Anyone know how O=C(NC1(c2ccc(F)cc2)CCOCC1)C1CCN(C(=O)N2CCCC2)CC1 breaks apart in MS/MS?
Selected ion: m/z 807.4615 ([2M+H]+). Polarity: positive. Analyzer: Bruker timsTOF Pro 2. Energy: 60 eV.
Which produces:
strong (>30%): 226.1560
medium (5-30%): 98.0590 [C5H8NO+] 111.0922 [C6H11N2+] 155.0826 209.1274 [C11H17N2O2+]
weak (<5%): 109.0445 [C7H6F+] 123.0608 [C8H8F+]
Ion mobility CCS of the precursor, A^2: 275.3
